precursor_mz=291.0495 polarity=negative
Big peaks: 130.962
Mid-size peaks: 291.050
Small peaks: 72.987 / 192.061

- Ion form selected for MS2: [M-H]-
- What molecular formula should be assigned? C11H12N6S2
- What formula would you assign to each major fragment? 130.962 C2HN3S2-
- Give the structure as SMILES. Cc1cc(C)n2cc(CSc3nnc(N)s3)nc2n1
- MS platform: Bruker timsTOF Pro 2
- CE: 20 eV
- CCS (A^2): 167.2
